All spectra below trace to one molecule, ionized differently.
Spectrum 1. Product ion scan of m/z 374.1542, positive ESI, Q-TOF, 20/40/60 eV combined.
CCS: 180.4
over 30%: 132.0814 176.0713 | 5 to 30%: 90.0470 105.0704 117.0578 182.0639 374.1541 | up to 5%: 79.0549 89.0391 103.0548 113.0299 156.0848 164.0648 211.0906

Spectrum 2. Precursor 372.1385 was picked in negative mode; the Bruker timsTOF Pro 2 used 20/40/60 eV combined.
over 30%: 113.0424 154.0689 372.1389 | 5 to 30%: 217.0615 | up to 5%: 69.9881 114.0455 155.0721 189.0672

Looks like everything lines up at 373.1469 from 374.1542 as [M+H]+, 373.1458 from 372.1385 as [M-H]- neutral.
Q: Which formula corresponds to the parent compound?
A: C19H23N3O3S
Q: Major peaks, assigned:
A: from the [M-H]- precursor, 217.0615 C11H9N2O3-, 154.0689 C8H12NS-
Q: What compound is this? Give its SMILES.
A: c1(C(=O)NCc2ccc(N3CCOC3=O)cc2)sc(C)nc1CC(C)C
